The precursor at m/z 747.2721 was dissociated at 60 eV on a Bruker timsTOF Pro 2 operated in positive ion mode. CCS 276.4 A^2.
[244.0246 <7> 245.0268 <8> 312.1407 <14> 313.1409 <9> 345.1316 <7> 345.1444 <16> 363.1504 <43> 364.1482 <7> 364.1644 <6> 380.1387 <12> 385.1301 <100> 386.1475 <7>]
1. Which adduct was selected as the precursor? [2M+Na]+
2. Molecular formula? C17H22N4O3S
3. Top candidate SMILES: c1(S(=O)(=O)NC)cccc(C(=O)Nc2cc(C3CCCCC3)[nH]n2)c1
